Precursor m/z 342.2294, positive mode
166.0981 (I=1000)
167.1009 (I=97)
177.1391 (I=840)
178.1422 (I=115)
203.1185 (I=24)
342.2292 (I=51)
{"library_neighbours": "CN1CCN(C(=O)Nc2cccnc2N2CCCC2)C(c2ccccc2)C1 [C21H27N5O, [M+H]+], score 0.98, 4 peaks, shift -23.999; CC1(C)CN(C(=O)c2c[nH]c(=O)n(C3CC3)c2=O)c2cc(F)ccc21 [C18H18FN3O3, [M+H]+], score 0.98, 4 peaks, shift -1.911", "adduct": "[M+H]+", "candidate_formulas": "C19H27N5O (+1.7 ppm), C16H31N5OS (-8.2 ppm), C12H32N5O4P (+8.6 ppm); 18 CHNOPSFCl formulas within 10 ppm", "formula": "C19H27N5O", "precursor_ion": "C19H28N5O+", "fragments": "177.1391 C11H17N2+, 166.0981 C8H12N3O+", "smiles": "Cc1ccccc1N1CCN(C(=O)Nc2cn(C)nc2C(C)C)CC1", "instrument": "Bruker timsTOF Pro 2", "collision_energy": "20 eV", "ccs": "197.6"}
